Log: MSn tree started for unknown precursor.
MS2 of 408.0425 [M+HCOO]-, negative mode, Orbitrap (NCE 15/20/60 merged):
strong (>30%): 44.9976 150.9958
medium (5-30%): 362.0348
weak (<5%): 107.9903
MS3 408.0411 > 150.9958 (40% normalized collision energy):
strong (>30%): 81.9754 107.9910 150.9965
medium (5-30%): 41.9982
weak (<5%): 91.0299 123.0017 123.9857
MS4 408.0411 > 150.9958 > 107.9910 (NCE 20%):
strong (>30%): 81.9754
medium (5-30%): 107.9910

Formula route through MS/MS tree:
C17H15ClN3O5S- -(C9H11N3O4S)-> C8H4ClO-
- State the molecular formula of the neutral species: C16H14ClN3O3S
- Structural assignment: COc1cc(Cl)ccc1C(=O)NCCn1cnc2ccsc2c1=O
